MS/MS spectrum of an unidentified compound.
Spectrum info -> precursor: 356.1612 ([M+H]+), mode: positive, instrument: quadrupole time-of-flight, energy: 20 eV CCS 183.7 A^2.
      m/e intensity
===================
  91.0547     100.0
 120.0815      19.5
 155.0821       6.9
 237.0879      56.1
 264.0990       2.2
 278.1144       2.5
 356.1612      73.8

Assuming [M+H]+, what neutral mass results? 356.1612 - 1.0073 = 355.1539 Da.
Formula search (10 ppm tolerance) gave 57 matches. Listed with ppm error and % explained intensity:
C12H21N9O2S +0.1 ppm, 100%
C16H22FN3O5 -1.2 ppm, 100%
C19H21N3O4 +2.0 ppm, 100%
Tied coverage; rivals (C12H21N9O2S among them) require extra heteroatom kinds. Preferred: C19H21N3O4, +2.0 ppm, RDBE 11.
Main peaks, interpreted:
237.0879 C11H13N2O4+, loss of C8H9N
155.0821 C7H11N2O2+, loss of C12H11NO2
120.0815 C8H10N+, loss of C11H12N2O4
91.0547 C7H7+, loss of C12H15N3O4; benzyl/tropylium
Interpreted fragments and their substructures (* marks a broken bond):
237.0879 *C(=O)CC(*)C(=O)N1CC(c2cc(CO)on2)C1
155.0821 *N1CC(c2cc(CO)on2)C1
120.0815 *CN(*)Cc1ccccc1
91.0547 *Cc1ccccc1
We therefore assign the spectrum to O=C1CC(C(=O)N2CC(c3cc(CO)on3)C2)CN1Cc1ccccc1, a compound of formula C19H21N3O4.
Some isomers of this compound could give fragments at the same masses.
